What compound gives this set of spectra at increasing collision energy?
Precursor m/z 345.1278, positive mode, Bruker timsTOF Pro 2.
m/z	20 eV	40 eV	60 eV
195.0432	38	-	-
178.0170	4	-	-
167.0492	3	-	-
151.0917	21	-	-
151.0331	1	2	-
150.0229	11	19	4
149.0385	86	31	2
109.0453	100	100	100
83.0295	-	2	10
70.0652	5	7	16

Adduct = [M+H]+
Fragments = 195.0432 C5H11N2O4S+; 151.0917 C10H12F+; 150.0229 C4H8NO3S+; 109.0453 C7H6F+; 70.0652 C4H8N+
Formula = C15H21FN2O4S
Smiles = O=C(O)C1CCCN1S(=O)(=O)NC(CC)Cc1ccc(F)cc1
Name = 1-{[1-(4-fluorophenyl)butan-2-yl]sulfamoyl}pyrrolidine-2-carboxylic acid
